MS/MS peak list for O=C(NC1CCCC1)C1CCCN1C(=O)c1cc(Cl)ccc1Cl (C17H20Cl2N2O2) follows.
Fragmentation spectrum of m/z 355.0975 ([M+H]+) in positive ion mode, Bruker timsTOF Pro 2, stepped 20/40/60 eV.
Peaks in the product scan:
144.9610/0.19 = C6H3Cl2+ | 172.9561/1.00 = C7H3Cl2O+ | 242.0140/0.49 = C11H10Cl2NO+ |
270.0089/0.16 = C12H10Cl2NO2+
